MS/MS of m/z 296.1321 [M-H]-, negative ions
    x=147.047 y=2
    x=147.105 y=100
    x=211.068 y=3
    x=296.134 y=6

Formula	C15H23NO3S
Groups	aniline nitrogen; sulfonamide; benzene ring
Smiles	CC(C)(C)c1ccc(NS(=O)(=O)CC2CCCO2)cc1
Instrument	Bruker timsTOF Pro 2
Collision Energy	40 eV
Ccs	187.9
